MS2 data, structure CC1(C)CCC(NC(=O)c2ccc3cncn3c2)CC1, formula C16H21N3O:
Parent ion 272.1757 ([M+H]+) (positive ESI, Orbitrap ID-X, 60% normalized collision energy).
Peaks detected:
80.049 11 C5H6N+
92.049 8 C6H6N+
107.060 100
110.060 10 C6H8NO+
119.060 6 C7H7N2+
126.128 11 C8H16N+
162.066 30 C8H8N3O+
